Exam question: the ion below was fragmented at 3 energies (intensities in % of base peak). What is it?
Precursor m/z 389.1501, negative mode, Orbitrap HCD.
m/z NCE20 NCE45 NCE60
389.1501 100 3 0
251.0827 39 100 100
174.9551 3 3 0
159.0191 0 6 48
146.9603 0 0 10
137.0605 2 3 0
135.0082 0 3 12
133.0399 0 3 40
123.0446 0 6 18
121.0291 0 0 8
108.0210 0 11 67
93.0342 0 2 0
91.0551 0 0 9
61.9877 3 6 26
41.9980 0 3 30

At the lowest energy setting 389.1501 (C23H21N2O4-) is the base peak; at the highest, 251.0827 (C15H11N2O2-) is.
adduct	[M-H]-
fragments	251.0827 C15H11N2O2-, 159.0191 C8H3N2O2-, 133.0399 C7H5N2O-, 123.0446 C7H7O2-, 41.9980 CNO-
formula	C23H22N2O4
smiles	O=C(Nc1cccc(NC(=O)c2ccccc2C)c1)c1c(OC)cccc1OC
